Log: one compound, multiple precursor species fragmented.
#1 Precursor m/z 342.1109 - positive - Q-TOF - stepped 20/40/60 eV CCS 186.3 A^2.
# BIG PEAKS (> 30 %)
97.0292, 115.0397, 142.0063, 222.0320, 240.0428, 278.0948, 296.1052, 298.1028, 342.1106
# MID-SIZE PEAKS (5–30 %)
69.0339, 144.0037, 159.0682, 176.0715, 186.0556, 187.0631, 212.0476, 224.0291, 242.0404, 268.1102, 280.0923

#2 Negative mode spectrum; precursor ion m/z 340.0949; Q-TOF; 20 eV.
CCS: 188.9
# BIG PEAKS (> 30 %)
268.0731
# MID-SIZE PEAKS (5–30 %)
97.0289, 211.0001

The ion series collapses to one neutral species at 341.1036 from 342.1109 as [M+H]+; 341.1022 from 340.0949 as [M-H]-.
FORMULA: C16H20ClNO5
FRAGMENTS: from the [M+H]+ precursor, 296.1052 C15H19ClNO3+; 278.0948 C15H17ClNO2+; 240.0428 C11H11ClNO3+; 142.0063 C6H5ClNO+; 97.0292 C5H5O2+
SMILES: CC(C)COc1ccc(NC(=O)C2(C(=O)O)CCCO2)cc1Cl
